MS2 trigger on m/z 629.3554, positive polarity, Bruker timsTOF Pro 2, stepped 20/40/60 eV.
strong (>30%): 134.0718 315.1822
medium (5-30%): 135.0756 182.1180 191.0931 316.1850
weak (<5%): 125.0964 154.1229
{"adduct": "[2M+H]+", "formula": "C17H22N4O2", "precursor_ion": "C34H45N8O4+", "fragments": "315.1822 C17H23N4O2+; 191.0931 C9H11N4O+; 134.0718 C7H8N3+", "rdbe": "9", "smiles": "O=C(CCC1CCCC1)NCC(=O)Nc1ccc2c[nH]nc2c1"}
